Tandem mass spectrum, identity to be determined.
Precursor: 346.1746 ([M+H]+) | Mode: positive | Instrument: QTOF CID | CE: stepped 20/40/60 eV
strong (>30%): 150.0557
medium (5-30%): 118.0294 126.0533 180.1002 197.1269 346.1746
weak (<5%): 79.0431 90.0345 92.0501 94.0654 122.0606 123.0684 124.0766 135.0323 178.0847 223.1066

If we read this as [M+H]+, the neutral should be 346.1746 - 1.0073 = 345.1673 Da.
The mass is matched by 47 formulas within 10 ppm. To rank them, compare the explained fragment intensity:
C11H20FN9O3 0.0 ppm, 100%
C12H24N7O3P -1.5 ppm, 100%
C16H22F3N3O2 +2.6 ppm, 100%
C14H19N9O2 +3.3 ppm, 100%
Coverage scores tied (C16H22F3N3O2, C14H19N9O2); formula set to C16H22F3N3O2 (+2.6 ppm, RDBE 6).
Can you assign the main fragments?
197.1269 C8H16F3N2+, loss of C8H7NO2
180.1002 C8H13F3N+, loss of C8H10N2O2
178.0847 C8H11F3N+, loss of C8H12N2O2
150.0557 C8H8NO2+, loss of C8H15F3N2
126.0533 C4H7F3N+, loss of C12H16N2O2
Substructure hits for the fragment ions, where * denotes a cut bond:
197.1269 *NCC1CCCN(CC(F)(F)F)C1
180.1002 *CC1CCCN(CC(F)(F)F)C1
178.0847 *CC1CCCN(CC(F)(F)F)C1
150.0557 *C(=O)Cc1ccc(OC)cn1
Conclusion: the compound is COc1ccc(CC(=O)NCC2CCCN(CC(F)(F)F)C2)nc1, formula C16H22F3N3O2.
